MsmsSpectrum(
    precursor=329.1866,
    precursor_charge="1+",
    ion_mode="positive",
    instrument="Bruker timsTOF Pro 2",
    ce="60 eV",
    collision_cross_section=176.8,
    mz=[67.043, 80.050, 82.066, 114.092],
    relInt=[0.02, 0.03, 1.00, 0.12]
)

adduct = [M+H]+
formula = C19H24N2O3
smiles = COC1CC(C(=O)NCCOc2ccc3ccccc3c2)N(C)C1
